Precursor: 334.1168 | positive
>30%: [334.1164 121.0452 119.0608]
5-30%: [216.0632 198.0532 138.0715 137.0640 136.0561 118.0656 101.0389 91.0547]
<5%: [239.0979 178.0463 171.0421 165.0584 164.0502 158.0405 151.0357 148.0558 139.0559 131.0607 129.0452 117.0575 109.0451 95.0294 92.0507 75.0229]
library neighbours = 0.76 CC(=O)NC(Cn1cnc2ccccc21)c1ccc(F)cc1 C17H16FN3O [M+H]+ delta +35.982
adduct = [M+H]+
formula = C17H14F3N3O
fragments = 216.0632 C10H9F3NO+, 137.0640 C8H8FN+, 121.0452 C8H6F+, 119.0608 C7H7N2+, 101.0389 C8H5+
smiles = O=C(NC(Cn1cnc2ccccc21)c1ccc(F)cc1)C(F)F
instrument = Bruker timsTOF Pro 2
collision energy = stepped 20/40/60 eV
ccs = 173.3
